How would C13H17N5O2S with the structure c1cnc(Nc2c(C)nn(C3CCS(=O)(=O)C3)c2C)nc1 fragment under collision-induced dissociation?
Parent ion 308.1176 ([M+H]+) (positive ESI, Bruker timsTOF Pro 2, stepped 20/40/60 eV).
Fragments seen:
strong (>30%): 308.1191 [C13H18N5O2S+]
medium (5-30%): 95.0608 [C5H7N2+] 96.0566 [C4H6N3+] 119.0168 [C4H7O2S+] 173.0832 [C9H9N4+] 190.1095 [C9H12N5+]
weak (<5%): 146.0720 189.1015
